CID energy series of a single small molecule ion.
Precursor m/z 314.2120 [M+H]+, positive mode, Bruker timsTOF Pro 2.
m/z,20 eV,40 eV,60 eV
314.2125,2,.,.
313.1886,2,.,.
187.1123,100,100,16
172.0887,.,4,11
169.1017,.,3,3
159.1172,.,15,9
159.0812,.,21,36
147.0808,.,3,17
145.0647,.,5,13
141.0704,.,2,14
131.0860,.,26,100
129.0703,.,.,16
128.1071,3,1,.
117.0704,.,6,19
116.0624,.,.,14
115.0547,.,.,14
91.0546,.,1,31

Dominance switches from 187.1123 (C13H15O+) to 131.0860 (C10H11+) across the collision energy range.
1. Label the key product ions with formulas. 187.1123 C13H15O+, 172.0887 C12H12O+, 159.1172 C12H15+, 159.0812 C11H11O+, 147.0808 C10H11O+, 145.0647 C10H9O+, 141.0704 C11H9+, 131.0860 C10H11+
2. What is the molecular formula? C20H27NO2
3. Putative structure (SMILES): c1c2c(cc3c1OCCCC3NC1CC3OCCCC13)CCC2
